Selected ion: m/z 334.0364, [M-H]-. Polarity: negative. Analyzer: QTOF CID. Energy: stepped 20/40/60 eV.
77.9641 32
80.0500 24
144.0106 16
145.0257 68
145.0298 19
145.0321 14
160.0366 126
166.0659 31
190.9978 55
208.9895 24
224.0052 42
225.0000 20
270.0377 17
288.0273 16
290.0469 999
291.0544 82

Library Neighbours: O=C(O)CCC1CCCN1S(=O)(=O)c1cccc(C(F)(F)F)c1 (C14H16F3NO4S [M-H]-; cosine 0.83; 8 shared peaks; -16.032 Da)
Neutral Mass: 335.0439
Formula: C13H12F3NO4S
Precursor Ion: C13H11F3NO4S-
Fragments: 290.0469 C12H11F3NO2S-, 145.0257 C7H4F3-, 77.9641 NO2S-
Smiles: O=C(O)c1ccc(C(F)(F)F)cc1S(=O)(=O)NC1C=CCC1
